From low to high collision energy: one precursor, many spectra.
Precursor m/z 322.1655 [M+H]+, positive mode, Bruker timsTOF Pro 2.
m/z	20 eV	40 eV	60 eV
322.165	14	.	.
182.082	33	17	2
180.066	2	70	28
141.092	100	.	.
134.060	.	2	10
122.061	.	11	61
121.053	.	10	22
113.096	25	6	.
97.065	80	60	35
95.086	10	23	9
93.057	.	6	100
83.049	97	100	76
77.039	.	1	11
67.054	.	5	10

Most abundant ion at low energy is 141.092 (C8H13O2+); at high energy it is 93.057 (C6H7N+).
- State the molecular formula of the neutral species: C17H23NO5
- Annotation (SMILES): O=C(O)COc1ccc(NC(=O)C(C)C2CCOCC2)c(C)c1
- Known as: 2-{3-methyl-4-[2-(oxan-4-yl)propanamido]phenoxy}acetic acid
